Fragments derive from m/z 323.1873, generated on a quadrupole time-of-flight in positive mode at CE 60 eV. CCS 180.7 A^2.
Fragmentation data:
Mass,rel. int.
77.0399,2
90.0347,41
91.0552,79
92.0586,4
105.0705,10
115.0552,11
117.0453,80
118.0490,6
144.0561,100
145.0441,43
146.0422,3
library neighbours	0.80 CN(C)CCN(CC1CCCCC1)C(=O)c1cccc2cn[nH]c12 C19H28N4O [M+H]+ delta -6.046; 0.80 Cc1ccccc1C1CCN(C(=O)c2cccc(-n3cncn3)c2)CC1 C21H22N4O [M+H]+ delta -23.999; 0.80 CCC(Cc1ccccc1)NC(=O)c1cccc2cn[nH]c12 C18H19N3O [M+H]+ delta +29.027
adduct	[M+H]+
formula	C19H22N4O
diagnostic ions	91.0552 = benzyl/tropylium, 77.0399 = phenyl
groups	amide; tertiary amine; benzene ring; pyrazole
smiles	CN(C)CC(Cc1ccccc1)NC(=O)c1cccc2cn[nH]c12
